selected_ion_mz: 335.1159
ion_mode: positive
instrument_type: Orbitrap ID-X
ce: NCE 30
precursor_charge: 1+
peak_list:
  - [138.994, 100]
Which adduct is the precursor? [M+H]+
Assigned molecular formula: C17H19ClN2O3
Composition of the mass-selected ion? C17H20ClN2O3+
Detected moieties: amide, imide, benzene ring, aryl chloride
Output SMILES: CC12CCC(C(=O)N(NC(=O)c3ccccc3Cl)C1=O)C2(C)C
Which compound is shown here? 2-chloro-N-(1,8,8-trimethyl-2,4-dioxo-3-azabicyclo[3.2.1]oct-3-yl)benzamide
